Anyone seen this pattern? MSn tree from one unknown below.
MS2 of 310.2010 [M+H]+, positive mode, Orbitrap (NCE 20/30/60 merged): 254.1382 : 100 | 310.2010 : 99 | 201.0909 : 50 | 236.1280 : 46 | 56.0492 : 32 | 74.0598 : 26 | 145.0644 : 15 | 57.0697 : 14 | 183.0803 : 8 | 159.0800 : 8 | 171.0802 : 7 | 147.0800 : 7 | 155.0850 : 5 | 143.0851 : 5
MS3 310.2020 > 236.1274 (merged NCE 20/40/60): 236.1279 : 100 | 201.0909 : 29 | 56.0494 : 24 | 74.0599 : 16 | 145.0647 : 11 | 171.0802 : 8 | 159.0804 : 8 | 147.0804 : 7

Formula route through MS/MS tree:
C17H28NO4+ -(C4H10O)-> C13H18NO3+
MolecularFormula:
C17H27NO4
Propose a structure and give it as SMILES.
O(CC(O)CNC(C)(C)C)c1cccc2c1CC(O)C(O)C2
Which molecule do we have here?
nadolol
